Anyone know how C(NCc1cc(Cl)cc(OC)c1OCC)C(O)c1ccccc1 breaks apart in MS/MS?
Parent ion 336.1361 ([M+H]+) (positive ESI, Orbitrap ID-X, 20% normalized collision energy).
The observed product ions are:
(120.0807;52) [C8H10N+]
(141.0101;34) [C7H6ClO+]
(143.0258;31) [C7H8ClO+]
(169.0416;60) [C9H10ClO+]
(170.0131;24) [C8H7ClO2+]
(171.0207;201) [C8H8ClO2+]
(199.0520;999) [C10H12ClO2+]
(318.1257;168) [C18H21ClNO2+]
(336.1361;209) [C18H23ClNO3+]
